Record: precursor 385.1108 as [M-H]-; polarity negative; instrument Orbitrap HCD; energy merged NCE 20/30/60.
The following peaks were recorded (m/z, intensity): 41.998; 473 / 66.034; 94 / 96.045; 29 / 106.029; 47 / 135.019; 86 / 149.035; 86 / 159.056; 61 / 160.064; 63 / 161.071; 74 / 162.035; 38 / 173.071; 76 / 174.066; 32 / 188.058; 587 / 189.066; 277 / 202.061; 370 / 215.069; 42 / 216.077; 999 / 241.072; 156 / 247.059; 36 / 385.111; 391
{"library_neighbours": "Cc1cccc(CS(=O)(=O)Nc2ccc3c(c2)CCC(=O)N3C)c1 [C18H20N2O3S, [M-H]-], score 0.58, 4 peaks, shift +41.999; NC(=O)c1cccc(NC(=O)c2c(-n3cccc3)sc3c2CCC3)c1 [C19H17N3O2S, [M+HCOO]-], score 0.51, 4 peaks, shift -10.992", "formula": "C19H16F2N4O3", "fragments": "216.077 C11H10N3O2-, 188.058 C10H8N2O2-, 41.998 CNO-", "diagnostic_ions": "41.998 = cyanate", "groups": "amide, benzene ring, pyridine, aryl fluoride", "smiles": "O=C(Cn1cc(-c2nc(C3CC3)no2)ccc1=O)NCc1ccc(F)cc1F"}
